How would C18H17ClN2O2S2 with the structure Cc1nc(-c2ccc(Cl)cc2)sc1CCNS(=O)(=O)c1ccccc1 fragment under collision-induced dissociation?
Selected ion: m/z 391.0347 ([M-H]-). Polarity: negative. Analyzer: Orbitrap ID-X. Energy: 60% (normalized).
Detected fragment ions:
strong (>30%): 206.991 222.015 180.988
medium (5-30%): 179.981 85.011 156.012 186.038 92.050
